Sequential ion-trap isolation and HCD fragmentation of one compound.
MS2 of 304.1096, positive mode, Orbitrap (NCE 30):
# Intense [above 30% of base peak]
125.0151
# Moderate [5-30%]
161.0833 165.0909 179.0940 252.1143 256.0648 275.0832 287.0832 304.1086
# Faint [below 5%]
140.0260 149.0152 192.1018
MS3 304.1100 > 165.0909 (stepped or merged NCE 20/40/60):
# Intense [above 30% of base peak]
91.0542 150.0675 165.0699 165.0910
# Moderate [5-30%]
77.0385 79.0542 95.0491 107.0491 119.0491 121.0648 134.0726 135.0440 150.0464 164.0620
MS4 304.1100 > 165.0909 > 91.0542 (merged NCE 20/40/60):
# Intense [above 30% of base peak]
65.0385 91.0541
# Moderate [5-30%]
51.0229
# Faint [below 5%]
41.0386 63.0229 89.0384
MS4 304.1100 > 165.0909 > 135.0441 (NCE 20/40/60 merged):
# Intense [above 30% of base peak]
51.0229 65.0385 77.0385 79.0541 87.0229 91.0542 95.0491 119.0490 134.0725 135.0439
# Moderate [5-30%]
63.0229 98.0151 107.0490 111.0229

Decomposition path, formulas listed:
C17H19ClNO2+ -(C7H6ClN)-> C10H13O2+ -(C3H6O2)-> C7H7+
C17H19ClNO2+ -(C7H6ClN)-> C10H13O2+ -(C2H6)-> C8H7O2+
1. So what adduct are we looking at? [M+H]+
2. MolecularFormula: C17H18ClNO2
3. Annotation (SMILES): COc1cc2c(cc1OC)C(c1ccc(Cl)cc1)NCC2
